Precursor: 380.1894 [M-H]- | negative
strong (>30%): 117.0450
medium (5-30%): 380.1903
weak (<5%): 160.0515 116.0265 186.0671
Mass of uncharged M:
381.1965
Formula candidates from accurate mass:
C21H24FN5O (+0.5 ppm), C21H27N5S (-5.4 ppm), C22H33Cl2N (-6.1 ppm); 51 CHNOPSFCl formulas within 10 ppm
What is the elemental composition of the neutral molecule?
C21H24FN5O
Elucidated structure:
c1cc(N2CCN(C)CC2)c(C(C)NC(=O)c2n[nH]c3ccccc23)cc1F
Instrument:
Bruker timsTOF Pro 2
CE:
40 eV
Collision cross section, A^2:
194.4
